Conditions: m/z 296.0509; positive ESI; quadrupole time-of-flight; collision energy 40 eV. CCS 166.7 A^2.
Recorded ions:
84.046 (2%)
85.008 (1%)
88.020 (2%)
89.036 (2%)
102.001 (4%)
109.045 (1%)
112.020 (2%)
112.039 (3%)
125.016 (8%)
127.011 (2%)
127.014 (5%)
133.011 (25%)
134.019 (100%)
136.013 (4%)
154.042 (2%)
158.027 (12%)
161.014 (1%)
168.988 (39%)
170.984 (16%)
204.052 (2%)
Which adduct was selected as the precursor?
[M+H-CH3OH]+
What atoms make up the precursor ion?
C14H15ClNO2S+
Marker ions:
125.016 = chlorobenzyl
MolecularFormula:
C15H18ClNO3S
Which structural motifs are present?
ester; amide; methoxy; thioether; benzene ring; aryl chloride
Compound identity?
methyl 4-[3-(4-chlorophenyl)thiomorpholin-4-yl]-4-oxobutanoate
Write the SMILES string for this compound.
COC(=O)CCC(=O)N1CCSCC1c1ccc(Cl)cc1
